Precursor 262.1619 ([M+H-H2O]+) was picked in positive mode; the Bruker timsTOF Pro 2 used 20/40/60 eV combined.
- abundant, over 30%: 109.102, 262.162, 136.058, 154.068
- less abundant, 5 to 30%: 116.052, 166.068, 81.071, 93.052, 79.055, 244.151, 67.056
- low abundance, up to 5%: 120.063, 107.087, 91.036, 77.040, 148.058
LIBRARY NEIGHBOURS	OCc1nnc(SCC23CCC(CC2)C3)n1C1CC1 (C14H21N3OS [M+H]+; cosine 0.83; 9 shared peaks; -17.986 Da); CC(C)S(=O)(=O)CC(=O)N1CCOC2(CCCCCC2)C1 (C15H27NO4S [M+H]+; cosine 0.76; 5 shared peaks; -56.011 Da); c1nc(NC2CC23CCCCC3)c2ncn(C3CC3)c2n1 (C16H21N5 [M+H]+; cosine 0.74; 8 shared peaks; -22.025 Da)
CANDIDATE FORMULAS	C16H25NOS (-1.8 ppm), C13H23F2NO3 (+2.1 ppm), C16H22FNO2 (+6.2 ppm), C11H20F3N5 (-6.8 ppm); 8 CHNOPSFCl formulas within 10 ppm
FORMULA	C13H23F2NO3
FRAGMENTS	166.068 C6H10F2NO2+; 154.068 C5H10F2NO2+; 136.058 C5H8F2NO+; 116.052 C5H7FNO+; 109.102 C8H13+
SMILES	CC(C)(O)C(F)(F)C(=O)NCC1(O)CCCCCC1
NAME	2,2-difluoro-3-hydroxy-N-[(1-hydroxycycloheptyl)methyl]-3-methylbutanamide
